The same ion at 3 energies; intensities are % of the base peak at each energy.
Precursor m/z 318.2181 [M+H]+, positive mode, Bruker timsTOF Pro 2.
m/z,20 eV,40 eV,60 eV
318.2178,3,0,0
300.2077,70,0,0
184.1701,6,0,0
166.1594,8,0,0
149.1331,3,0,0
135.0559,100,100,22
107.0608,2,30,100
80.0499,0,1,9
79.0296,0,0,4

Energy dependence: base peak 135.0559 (C7H7N2O+) at low CE -> 107.0608 (C6H7N2+) at high CE.
{"formula": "C18H27N3O2", "smiles": "C(=O)(CCc1ccncn1)N1CCCC1C1CCCCC1(C)O", "name": "1-[2-(2-hydroxy-2-methylcyclohexyl)pyrrolidin-1-yl]-3-(pyrimidin-4-yl)propan-1-one"}
